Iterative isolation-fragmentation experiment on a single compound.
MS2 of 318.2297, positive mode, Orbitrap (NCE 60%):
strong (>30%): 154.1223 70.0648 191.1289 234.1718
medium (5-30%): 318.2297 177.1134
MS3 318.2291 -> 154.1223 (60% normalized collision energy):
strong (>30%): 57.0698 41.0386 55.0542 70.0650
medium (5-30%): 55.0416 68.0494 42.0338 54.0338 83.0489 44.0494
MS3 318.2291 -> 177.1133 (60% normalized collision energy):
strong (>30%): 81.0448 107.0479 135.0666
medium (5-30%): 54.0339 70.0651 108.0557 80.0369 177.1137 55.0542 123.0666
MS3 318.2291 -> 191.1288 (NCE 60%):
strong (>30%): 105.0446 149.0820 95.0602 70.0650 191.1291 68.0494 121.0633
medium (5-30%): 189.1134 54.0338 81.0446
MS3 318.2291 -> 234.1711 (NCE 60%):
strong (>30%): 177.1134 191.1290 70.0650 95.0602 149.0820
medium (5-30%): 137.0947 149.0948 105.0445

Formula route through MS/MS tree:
C17H28N5O+ -(C8H12N4)-> C9H16NO+
C17H28N5O+ -(C8H15NO)-> C9H13N4+
C17H28N5O+ -(C7H13NO)-> C10H15N4+
C17H28N5O+ -(C5H8O)-> C12H20N5+
- How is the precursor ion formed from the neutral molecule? [M+H]+
- Molecular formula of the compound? C17H27N5O
- Report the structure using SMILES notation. CCCCC(=O)N1CCN(c2cnnc(N3CCCC3)c2)CC1
